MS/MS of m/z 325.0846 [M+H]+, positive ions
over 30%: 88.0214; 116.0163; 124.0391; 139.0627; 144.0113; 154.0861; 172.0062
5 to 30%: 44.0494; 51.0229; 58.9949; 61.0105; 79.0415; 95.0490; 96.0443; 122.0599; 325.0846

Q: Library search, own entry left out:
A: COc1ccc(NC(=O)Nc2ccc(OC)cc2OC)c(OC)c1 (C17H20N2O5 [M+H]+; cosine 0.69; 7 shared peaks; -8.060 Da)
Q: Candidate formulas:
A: C17H21ClS2 (0.0 ppm), C15H9FN6O2 (+0.7 ppm), C14H16N2O5S (-2.1 ppm), C12H10F2N6O3 (-2.8 ppm), C14H13F5O3 (-3.6 ppm); 45 CHNOPSFCl formulas within 5 ppm
Q: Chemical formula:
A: C14H16N2O5S
Q: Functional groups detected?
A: amide, imide, methoxy, thioether, benzene ring
Q: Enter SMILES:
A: COc1ccc(NC(=O)CN2C(=O)CSCC2=O)c(OC)c1
Q: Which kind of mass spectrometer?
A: Orbitrap ID-X, MSn scans merged into one pseudo-MS2
Q: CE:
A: NCE 15/20/40/60 merged
